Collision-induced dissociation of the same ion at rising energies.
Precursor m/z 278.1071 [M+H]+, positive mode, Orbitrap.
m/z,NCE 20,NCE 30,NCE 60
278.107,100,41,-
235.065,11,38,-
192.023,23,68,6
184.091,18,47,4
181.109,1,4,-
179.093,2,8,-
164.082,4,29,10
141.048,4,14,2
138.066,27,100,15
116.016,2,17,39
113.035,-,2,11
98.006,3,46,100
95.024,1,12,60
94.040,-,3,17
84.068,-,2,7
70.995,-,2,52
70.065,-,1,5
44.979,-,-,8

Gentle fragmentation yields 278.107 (C12H16N5OS+) as the main ion, while stronger fragmentation makes 98.006 (C4H4NS+) the main ion.
FRAGMENTS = 235.065 C10H11N4OS+, 184.091 C8H14N3S+, 164.082 C8H10N3O+, 141.048 C6H9N2S+, 138.066 C6H8N3O+, 98.006 C4H4NS+, 95.024 C4H3N2O+, 94.040 C4H4N3+
FORMULA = C12H15N5OS
SMILES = O=C(c1ccn[nH]1)N1CCN(Cc2cscn2)CC1
